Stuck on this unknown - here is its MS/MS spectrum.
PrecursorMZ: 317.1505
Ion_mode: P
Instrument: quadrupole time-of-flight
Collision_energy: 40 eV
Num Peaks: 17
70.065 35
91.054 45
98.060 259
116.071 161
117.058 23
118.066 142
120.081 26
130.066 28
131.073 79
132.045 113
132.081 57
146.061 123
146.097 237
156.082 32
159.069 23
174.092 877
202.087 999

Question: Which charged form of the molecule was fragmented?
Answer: [M+H]+
Question: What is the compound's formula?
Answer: C17H20N2O4
Question: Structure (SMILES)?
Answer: Cc1ccc(N2CCC(C(=O)N3CCC(C(=O)O)C3)C2=O)cc1
